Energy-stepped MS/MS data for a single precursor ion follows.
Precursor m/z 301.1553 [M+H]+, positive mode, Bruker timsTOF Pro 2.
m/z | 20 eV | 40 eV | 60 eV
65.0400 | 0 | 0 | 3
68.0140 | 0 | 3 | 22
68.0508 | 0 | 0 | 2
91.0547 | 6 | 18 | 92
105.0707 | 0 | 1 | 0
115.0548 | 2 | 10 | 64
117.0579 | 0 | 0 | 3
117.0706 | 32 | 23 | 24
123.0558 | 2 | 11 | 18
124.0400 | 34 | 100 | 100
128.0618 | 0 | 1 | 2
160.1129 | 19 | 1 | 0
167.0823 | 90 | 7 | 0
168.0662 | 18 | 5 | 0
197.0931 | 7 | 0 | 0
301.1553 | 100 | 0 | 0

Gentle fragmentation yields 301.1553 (C17H21N2O3+) as the main ion, while stronger fragmentation makes 124.0400 (C6H6NO2+) the main ion.
FRAGMENTS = 168.0662 C8H10NO3+, 167.0823 C8H11N2O2+, 160.1129 C11H14N+, 124.0400 C6H6NO2+, 123.0558 C6H7N2O+, 117.0706 C9H9+, 115.0548 C9H7+, 91.0547 C7H7+
FORMULA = C17H20N2O3
SMILES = CCc1ocnc1C(=O)N1CCOC(Cc2ccccc2)C1
